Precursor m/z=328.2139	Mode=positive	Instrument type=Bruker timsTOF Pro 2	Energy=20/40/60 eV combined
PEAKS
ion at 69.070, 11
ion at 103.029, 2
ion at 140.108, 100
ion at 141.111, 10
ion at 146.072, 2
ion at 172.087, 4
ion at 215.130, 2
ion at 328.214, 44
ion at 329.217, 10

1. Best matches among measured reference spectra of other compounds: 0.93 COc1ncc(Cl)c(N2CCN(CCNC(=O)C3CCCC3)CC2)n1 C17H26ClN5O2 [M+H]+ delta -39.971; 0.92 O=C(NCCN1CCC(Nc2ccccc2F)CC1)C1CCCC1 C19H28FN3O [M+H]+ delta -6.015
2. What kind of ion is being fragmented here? [M+H]+
3. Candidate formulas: C18H25N5O (+2.2 ppm), C14H30FNO6 (+2.8 ppm), C16H30N3O2P (-2.9 ppm), C10H29N7O3S (+4.2 ppm), C13H25F4N5 (+6.2 ppm); 17 CHNOPSFCl formulas within 10 ppm
4. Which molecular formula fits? C18H25N5O
5. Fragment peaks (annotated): 172.087 C10H10N3+, 140.108 C8H14NO+, 69.070 C5H9+
6. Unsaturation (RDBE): 9
7. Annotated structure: N#Cc1cccc(N2CCN(CCNC(=O)C3CCCC3)CC2)n1
